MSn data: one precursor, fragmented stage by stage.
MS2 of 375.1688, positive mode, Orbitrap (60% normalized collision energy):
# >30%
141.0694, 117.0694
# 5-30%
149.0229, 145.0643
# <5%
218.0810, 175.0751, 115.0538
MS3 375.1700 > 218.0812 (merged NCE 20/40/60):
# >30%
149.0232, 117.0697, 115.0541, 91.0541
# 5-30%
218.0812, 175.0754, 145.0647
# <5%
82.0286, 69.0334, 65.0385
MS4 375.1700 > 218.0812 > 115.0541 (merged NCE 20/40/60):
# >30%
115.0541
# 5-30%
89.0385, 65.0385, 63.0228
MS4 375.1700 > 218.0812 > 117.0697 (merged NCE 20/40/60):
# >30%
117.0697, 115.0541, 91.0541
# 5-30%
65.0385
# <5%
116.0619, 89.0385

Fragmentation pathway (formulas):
C23H23N2O3+ -(C11H11N)-> C12H12NO3+ -(C3H5NO3)-> C9H7+
C23H23N2O3+ -(C11H11N)-> C12H12NO3+ -(C3H3NO3)-> C9H9+
- Ion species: [M+H]+
- What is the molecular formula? C23H22N2O3
- Proposed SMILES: O=C(NCc1cccc2ccccc12)N1CCC(c2ccc3c(c2)OCO3)C1
